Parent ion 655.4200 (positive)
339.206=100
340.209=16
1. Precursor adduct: [2M+Na]+
2. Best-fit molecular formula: C19H28N2O2
3. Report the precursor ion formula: C38H56N4NaO4+
4. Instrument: Bruker timsTOF Pro 2
5. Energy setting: stepped 20/40/60 eV
6. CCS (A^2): 247.2
